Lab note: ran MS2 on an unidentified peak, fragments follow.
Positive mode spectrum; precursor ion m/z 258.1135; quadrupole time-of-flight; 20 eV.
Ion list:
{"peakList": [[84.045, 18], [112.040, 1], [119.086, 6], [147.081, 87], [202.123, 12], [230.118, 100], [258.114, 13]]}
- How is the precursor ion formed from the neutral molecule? [M+H-NH3]+
- Proposed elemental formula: C15H18N2O3
- Unsaturation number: 8
- Annotated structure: Cc1cc2c(cc1C)C(C(=O)NC1(C(N)=O)CC1)CO2
